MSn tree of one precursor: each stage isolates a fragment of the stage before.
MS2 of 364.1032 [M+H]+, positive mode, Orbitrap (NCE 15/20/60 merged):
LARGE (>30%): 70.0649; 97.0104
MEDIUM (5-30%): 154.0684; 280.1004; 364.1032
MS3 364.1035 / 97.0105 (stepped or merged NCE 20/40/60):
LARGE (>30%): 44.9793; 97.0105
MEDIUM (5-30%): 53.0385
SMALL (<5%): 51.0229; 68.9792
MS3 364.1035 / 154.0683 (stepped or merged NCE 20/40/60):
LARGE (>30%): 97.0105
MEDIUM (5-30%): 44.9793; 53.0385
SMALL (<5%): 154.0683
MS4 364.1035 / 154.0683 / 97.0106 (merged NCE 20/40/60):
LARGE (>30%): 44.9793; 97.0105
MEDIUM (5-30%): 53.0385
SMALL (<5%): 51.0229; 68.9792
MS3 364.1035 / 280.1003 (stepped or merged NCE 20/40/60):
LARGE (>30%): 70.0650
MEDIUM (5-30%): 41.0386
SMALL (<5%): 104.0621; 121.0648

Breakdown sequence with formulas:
C18H22NO3S2+, minus C13H17NO3S gives C5H5S+
C18H22NO3S2+, minus C10H10O3S gives C8H12NS+, minus C3H7N gives C5H5S+
C18H22NO3S2+, minus C4H4S gives C14H18NO3S+
FORMULA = C18H21NO3S2
SMILES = CS(=O)(=O)c1ccc(CCC(=O)N(Cc2ccsc2)C2CC2)cc1
